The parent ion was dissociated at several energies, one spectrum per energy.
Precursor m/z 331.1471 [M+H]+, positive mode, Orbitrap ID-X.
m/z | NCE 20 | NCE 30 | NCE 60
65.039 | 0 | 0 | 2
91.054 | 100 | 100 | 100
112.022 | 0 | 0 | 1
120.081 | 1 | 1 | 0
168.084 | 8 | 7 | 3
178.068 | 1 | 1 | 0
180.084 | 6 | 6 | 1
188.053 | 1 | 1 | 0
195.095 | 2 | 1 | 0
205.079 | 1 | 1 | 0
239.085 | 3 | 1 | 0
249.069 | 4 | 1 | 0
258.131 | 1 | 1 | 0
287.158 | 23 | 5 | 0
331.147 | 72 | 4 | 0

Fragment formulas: 287.158 C17H23N2S+; 91.054 C7H7+. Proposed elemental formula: C18H22N2O2S. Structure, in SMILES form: c1cccc(COC(=O)NCc2nc(C3CCCCC3)cs2)c1.
